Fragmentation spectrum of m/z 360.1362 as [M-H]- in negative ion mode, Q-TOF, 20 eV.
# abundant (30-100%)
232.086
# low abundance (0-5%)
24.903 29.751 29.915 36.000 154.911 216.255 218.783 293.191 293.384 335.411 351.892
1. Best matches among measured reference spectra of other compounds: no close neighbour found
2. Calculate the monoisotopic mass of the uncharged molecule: 361.1438
3. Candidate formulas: C18H20FN3O4 (-0.9 ppm), C17H23F3NO2P (+4.5 ppm), C13H24ClN7OS (-4.7 ppm), C14H27F3NO2PS (-4.8 ppm), C16H19F4N3O2 (+5.9 ppm); 81 CHNOPSFCl formulas within 10 ppm
4. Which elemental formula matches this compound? C18H20FN3O4
5. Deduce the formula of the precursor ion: C18H19FN3O4-
6. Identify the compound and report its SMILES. C(=O)(O)C(NC(=O)c1ccn(C2CCOCC2)n1)c1ccc(F)c(C)c1
7. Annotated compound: 2-(4-fluoro-3-methylphenyl)-2-{[1-(oxan-4-yl)-1H-pyrazol-3-yl]formamido}acetic acid
